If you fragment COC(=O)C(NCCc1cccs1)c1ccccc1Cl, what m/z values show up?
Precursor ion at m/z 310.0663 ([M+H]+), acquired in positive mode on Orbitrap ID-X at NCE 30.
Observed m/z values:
111.0261 100
152.0260 7
155.0256 23
183.0206 16
184.0523 32
212.0472 21
250.0451 15
310.0662 3
